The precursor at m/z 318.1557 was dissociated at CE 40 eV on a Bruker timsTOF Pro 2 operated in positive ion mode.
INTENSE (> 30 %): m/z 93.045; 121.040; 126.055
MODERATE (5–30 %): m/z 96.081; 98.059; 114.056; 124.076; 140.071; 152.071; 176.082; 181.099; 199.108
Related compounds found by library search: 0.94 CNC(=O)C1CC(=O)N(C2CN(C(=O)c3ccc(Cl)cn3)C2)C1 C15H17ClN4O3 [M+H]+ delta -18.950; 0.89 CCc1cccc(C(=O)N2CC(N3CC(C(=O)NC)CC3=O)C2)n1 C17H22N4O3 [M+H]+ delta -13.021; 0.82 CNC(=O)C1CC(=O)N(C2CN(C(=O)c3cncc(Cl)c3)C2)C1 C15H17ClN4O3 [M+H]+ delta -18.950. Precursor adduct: [M+H]+. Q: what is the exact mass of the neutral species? 317.1488. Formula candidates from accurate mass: C12H23ClF3N3O (+0.8 ppm), C15H19N5O3 (-1.2 ppm), C13H24N3O4P (-6.4 ppm); 30 CHNOPSFCl formulas within 10 ppm. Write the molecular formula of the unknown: C15H19N5O3. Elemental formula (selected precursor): C15H20N5O3+. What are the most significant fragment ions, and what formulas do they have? 176.082 C9H10N3O+, 126.055 C6H8NO2+, 121.040 C6H5N2O+, 96.081 C6H10N+, 93.045 C5H5N2+. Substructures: amide, lactam. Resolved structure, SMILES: CNC(=O)C1CC(=O)N(C2CN(C(=O)c3cnc(C)cn3)C2)C1.
